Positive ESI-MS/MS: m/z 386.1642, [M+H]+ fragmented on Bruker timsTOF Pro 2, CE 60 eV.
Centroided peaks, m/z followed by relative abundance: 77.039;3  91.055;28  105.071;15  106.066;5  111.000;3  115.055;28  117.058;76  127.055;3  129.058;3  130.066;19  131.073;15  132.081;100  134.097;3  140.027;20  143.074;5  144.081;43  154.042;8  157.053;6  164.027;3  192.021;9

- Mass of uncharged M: 385.1557
- Formula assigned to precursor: C21H25ClN3O2+
- What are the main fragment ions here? 144.081 C10H10N+; 132.081 C9H10N+; 117.058 C8H7N+
- How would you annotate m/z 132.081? C9H10N+
- Which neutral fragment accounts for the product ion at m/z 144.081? C11H15ClN2O2
- Proposed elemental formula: C21H24ClN3O2
- RDBE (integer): 11
- Compound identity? 1-(3-chlorophenyl)-3-({2-[(morpholin-4-yl)methyl]phenyl}amino)pyrrolidin-2-one
- Enter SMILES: O=C1C(Nc2ccccc2CN2CCOCC2)CCN1c1cccc(Cl)c1
